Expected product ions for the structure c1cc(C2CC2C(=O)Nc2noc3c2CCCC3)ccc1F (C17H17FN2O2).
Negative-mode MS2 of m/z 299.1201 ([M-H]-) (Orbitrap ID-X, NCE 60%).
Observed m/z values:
strong (>30%): 41.9980 133.0453 135.0604 136.0635
